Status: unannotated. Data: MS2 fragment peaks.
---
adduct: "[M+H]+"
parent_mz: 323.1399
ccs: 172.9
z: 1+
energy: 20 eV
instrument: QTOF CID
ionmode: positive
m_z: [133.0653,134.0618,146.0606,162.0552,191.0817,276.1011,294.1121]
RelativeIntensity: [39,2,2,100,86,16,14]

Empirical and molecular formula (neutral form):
C19H18N2O3
Assigned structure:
O=C1NCC(C(=O)NC2c3ccccc3CC2O)c2ccccc21
